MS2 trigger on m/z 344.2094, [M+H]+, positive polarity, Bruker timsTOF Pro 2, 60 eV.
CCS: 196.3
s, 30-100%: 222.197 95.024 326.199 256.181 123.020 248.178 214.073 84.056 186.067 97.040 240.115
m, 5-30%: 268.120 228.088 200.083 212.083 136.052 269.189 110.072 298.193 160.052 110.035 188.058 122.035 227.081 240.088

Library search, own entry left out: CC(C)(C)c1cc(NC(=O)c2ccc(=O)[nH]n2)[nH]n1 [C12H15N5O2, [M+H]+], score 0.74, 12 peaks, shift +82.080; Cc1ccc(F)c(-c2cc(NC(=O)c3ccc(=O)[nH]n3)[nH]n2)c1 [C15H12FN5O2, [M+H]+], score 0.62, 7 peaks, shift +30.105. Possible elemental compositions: C18H25N5O2 (+3.8 ppm), C15H29N5O2S (-6.0 ppm), C13H26ClN9 (+6.3 ppm); 26 CHNOPSFCl formulas within 10 ppm. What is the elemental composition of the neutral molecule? C18H25N5O2. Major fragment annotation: 326.199 C18H24N5O+; 248.178 C14H22N3O+; 222.197 C13H24N3+; 214.073 C10H8N5O+; 123.020 C5H3N2O2+; 97.040 C4H5N2O+; 95.024 C4H3N2O+; 84.056 C3H6N3+. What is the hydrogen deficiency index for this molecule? 9. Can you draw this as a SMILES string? CC(C)(C)C1CCC(c2cc(NC(=O)c3ccc(=O)[nH]n3)[nH]n2)CC1.
